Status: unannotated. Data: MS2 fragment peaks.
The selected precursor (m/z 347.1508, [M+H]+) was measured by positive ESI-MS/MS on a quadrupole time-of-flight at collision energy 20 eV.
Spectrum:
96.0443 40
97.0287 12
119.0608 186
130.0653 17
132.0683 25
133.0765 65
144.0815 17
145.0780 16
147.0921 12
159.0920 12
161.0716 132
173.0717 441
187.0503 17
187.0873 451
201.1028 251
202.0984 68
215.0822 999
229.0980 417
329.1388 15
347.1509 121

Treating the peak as [M+H]+ leaves a neutral of 347.1508 - 1.0073 = 346.1435 Da.
For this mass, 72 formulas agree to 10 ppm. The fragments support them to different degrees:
C11H20FN8O2P +1.3 ppm, 100%
C20H18N4O2 +1.6 ppm, 99%
C17H19FN4O3 -1.7 ppm, 100%
C10H16F2N10O2 +2.7 ppm, 100%
C18H23N2O3P -3.2 ppm, 97%
Tied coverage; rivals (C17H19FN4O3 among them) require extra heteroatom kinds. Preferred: C20H18N4O2, +1.6 ppm, RDBE 14.
The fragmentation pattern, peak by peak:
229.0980 C13H13N2O2+, loss of C7H6N2
215.0822 C12H11N2O2+, loss of C8H8N2
201.1028 C12H13N2O+, loss of C8H6N2O
187.0873 C11H11N2O+, loss of C9H8N2O
173.0717 C10H9N2O+, loss of C10H10N2O
161.0716 C9H9N2O+, loss of C11H10N2O
119.0608 C7H7N2+, loss of C13H12N2O2
Each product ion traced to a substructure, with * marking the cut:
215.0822 *C(=O)CCCc1nc(-c2ccccc2)no1
201.1028 *CCCC(=O)Nc1ccc(CC#N)cc1
Best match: N-[4-(cyanomethyl)phenyl]-4-(3-phenyl-1,2,4-oxadiazol-5-yl)butanamide (C20H18N4O2), SMILES c1cc(CC#N)ccc1NC(=O)CCCc1nc(-c2ccccc2)no1
